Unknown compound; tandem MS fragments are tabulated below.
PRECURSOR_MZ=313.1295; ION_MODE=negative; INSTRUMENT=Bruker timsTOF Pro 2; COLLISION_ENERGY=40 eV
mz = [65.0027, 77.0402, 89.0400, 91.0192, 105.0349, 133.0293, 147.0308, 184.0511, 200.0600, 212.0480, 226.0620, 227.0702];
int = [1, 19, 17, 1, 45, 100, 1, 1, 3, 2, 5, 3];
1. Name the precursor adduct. [M-H]-
2. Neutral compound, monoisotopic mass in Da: 314.1379
3. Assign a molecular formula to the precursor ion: C16H17N4O3-
4. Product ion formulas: 226.0620 C12H8N3O2-; 133.0293 C8H5O2-; 105.0349 C7H5O-; 89.0400 C7H5-
5. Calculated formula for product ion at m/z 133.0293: C8H5O2-
6. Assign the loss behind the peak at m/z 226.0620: C4H9NO
7. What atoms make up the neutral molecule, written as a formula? C16H18N4O3
8. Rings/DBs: 10
9. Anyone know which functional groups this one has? amide, phenol, tertiary amine, benzene ring, furan, pyrazole
10. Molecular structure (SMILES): CN(C)CCn1ccc(NC(=O)c2coc3cc(O)ccc23)n1
11. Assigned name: N-{1-[2-(dimethylamino)ethyl]-1H-pyrazol-3-yl}-6-hydroxy-1-benzofuran-3-carboxamide
